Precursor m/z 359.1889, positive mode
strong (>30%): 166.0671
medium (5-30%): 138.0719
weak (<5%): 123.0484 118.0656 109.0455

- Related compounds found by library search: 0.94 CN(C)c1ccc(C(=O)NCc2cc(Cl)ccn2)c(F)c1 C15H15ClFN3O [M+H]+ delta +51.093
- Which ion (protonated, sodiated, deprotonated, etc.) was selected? [M+H]+
- Candidate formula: C19H23FN4O2
- Give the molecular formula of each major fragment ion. 166.0671 C9H9FNO+; 138.0719 C8H9FN+
- Compute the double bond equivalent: 10
- Resolved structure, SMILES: CN(C)c1ccc(C(=O)NCc2cccc(N3CCOCC3)n2)cc1F
- Which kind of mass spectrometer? Bruker timsTOF Pro 2
- Collision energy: 40 eV
- Collision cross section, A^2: 189.3
